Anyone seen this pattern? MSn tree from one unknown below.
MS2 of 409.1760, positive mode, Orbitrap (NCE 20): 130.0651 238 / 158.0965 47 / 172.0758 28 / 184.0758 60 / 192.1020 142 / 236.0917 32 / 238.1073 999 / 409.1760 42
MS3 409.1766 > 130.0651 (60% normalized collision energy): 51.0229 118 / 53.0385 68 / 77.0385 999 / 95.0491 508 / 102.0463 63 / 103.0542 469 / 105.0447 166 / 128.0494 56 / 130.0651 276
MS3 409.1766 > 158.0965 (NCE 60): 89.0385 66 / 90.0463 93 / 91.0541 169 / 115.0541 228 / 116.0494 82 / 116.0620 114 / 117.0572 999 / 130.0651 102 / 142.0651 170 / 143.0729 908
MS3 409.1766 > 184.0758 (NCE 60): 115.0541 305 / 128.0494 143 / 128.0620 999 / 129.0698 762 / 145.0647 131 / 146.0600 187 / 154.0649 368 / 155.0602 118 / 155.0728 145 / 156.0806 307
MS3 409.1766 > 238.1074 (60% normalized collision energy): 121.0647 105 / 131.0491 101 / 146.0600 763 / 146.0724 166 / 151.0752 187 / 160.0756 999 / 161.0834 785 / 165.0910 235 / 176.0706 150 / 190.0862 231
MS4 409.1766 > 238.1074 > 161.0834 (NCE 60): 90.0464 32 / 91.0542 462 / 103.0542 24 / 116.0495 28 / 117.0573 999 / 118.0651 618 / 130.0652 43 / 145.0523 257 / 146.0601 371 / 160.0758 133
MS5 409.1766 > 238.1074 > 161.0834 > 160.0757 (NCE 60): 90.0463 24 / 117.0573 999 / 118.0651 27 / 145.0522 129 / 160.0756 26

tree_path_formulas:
C23H25N2O5+ -(C14H17NO5)-> C9H8N+
C23H25N2O5+ -(C12H13NO5)-> C11H12N+
C23H25N2O5+ -(C11H15NO4)-> C12H10NO+
C23H25N2O5+ -(C11H9NO)-> C12H16NO4+ -(C2H5O3)-> C10H11NO+ -(H)-> C10H10NO+
Adduct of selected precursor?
[M+H]+
MolecularFormula:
C23H24N2O5
Write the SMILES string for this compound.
COc1cc2c(cc1OC)CN(C(=O)CCc1c[nH]c3ccccc13)C(C(=O)O)C2
